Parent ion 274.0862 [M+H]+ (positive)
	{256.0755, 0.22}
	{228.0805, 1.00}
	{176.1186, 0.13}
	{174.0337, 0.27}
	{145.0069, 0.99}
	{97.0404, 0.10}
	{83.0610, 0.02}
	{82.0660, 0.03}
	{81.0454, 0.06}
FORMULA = C10H15N3O4S
FRAGMENTS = 256.0755 C10H14N3O3S+, 228.0805 C9H14N3O2S+, 174.0337 C5H8N3O2S+, 145.0069 C4H5N2O2S+, 81.0454 C4H5N2+
SMILES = Cn1cc(S(=O)(=O)N2CCCC(C(=O)O)C2)cn1
INSTRUMENT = Bruker timsTOF Pro 2
COLLISION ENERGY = 20/40/60 eV combined
CCS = 154.9
